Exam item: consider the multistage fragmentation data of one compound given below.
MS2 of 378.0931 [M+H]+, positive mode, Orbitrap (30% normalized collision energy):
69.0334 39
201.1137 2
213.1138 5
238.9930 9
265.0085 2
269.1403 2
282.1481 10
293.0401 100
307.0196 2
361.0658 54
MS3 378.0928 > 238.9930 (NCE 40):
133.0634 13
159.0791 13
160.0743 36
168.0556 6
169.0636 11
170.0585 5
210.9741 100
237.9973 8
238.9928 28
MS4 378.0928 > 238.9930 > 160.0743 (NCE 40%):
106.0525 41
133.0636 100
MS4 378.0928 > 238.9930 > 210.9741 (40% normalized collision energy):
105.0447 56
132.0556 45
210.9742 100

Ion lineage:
C16H21BrN5O+ -(C8H13NO)-> C8H8BrN4+ -(CH2N)-> C7H6BrN3+
{"formula": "C16H20BrN5O", "smiles": "NC1CCCN(c2c(Br)cnc3[nH]cc(NC(=O)C4CC4)c23)C1"}
